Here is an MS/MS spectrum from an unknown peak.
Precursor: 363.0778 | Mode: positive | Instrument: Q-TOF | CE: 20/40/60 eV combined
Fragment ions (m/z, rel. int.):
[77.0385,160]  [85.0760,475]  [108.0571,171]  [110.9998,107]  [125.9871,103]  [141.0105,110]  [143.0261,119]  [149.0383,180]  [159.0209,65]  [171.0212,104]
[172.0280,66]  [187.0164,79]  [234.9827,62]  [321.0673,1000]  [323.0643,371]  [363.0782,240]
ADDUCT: [M+H]+
PRECURSOR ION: C14H20ClN2O5S+
DIAGNOSTIC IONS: 77.0385 = phenyl
FORMULA: C14H19ClN2O5S
SMILES: COc1cc(S(=O)(=O)N2CCN(C(C)=O)CC2)c(OC)cc1Cl
